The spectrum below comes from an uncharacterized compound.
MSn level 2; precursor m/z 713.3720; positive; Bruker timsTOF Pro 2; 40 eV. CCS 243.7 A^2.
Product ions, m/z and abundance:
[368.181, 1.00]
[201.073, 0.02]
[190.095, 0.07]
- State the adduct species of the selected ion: [2M+Na]+
- What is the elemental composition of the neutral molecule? C16H23N7O2
- 2D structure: Cc1nc2n(n1)CCCC2NC(=O)N1CCOC(Cn2cccn2)C1
